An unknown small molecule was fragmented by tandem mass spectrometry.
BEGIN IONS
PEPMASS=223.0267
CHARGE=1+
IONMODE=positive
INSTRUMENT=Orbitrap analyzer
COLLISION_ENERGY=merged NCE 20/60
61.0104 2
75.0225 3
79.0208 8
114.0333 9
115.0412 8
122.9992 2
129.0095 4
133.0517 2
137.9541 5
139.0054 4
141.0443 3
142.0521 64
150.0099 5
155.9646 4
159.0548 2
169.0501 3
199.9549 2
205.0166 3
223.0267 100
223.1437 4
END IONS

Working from [M+H]+: M = 223.0267 - 1.0073 = 222.0194 Da.
Accurate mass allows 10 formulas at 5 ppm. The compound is C10H7ClN2O2 (-0.8 ppm, 8 rings plus double bonds).
Breaking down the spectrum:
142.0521 C9H6N2+, loss of CH2ClO2
141.0443 C9H5N2+, loss of CH3ClO2
Give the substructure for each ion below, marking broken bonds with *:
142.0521 *c1ccc(-n2ccc(*)n2)cc1
141.0443 *c1ccc(-n2ccc(*)n2)cc1
Our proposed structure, c1(-n2ccc(C(=O)O)n2)ccc(Cl)cc1, matches the formula C10H7ClN2O2.
